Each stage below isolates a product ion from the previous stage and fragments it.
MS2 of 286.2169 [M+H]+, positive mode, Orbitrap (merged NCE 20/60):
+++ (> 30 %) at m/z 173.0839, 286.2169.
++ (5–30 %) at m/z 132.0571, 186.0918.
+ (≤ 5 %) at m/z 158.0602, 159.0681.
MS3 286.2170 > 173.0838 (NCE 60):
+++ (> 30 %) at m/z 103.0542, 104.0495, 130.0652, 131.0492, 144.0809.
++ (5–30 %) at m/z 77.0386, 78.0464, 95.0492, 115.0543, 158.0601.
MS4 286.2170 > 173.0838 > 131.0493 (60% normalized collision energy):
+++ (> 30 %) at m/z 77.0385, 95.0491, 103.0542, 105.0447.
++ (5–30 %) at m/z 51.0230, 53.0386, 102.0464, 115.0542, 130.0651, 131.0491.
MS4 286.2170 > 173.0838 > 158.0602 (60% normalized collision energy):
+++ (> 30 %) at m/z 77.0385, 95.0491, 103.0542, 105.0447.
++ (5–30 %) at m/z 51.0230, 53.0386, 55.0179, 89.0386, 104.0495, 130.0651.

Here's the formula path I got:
C19H28NO+ -(C8H17)-> C11H11NO+ -(C2H4N)-> C9H7O+
C19H28NO+ -(C8H17)-> C11H11NO+ -(CH3)-> C10H8NO+
From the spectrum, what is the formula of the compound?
C19H27NO
State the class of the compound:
Quinolines and derivatives / Quinolones and derivatives
2D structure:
CCCCCCCCCc1cc(=O)c2ccccc2n1C
What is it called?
1-Methyl-2-nonylquinolin-4(1H)-one
Usual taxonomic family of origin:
Rutaceae
